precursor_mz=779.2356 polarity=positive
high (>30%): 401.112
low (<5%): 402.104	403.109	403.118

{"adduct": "[2M+Na]+", "formula": "C16H21F3N2O3S", "precursor_ion": "C32H42F6N4NaO6S2+", "instrument": "Bruker timsTOF Pro 2", "collision_energy": "40 eV", "ccs": "261.6"}
